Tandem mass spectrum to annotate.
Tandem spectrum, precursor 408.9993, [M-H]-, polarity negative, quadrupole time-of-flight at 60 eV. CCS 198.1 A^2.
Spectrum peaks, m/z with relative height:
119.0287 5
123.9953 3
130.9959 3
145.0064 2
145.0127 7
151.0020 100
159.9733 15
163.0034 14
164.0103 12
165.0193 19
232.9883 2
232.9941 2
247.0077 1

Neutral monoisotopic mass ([M-H]-): 408.9993 + 1.0073 = 410.0066 Da
Mass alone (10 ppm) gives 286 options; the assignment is C18H13Cl2FN2O2S, error +1.7 ppm, RDBE 12.
Candidate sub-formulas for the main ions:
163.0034 C9H4FS-, loss of C9H8Cl2N2O2
151.0020 C8H4FS-, loss of C10H8Cl2N2O2
130.9959 C8H3S-, loss of C10H9Cl2FN2O2
123.9953 C6H3ClN-, loss of C12H9ClFNO2S
Substructures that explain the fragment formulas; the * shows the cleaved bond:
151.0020 *c1cc2c(F)cccc2s1
130.9959 *c1cc2c(*)cccc2s1
Identified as CN(CC(=O)Nc1c(Cl)cccc1Cl)C(=O)c1cc2c(F)cccc2s1 (molecular formula C18H13Cl2FN2O2S).
